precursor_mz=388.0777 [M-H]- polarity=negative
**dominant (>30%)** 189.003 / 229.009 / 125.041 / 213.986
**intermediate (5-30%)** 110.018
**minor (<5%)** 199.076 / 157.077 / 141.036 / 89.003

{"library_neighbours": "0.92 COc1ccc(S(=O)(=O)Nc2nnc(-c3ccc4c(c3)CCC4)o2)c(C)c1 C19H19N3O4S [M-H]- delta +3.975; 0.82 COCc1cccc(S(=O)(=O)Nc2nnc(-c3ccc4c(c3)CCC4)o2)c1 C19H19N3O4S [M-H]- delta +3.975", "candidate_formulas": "C18H16FN3O4S (+1.1 ppm), C15H17F2N3O5S (-1.9 ppm), C10H20F5N3O3S2 (-4.2 ppm), C15H20NO9P (-6.7 ppm), C11H21FN3O7PS (+7.2 ppm); 161 CHNOPSFCl formulas within 10 ppm", "formula": "C18H16FN3O4S", "fragments": "189.003 C7H6FO3S-, 125.041 C7H6FO-", "smiles": "COc1cc(S(=O)(=O)Nc2nnc(-c3ccc4c(c3)CCC4)o2)ccc1F", "name": "N-[5-(2,3-dihydro-1H-inden-5-yl)-1,3,4-oxadiazol-2-yl]-4-fluoro-3-methoxybenzene-1-sulfonamide", "instrument": "Bruker timsTOF Pro 2", "collision_energy": "40 eV", "ccs": "196.1"}
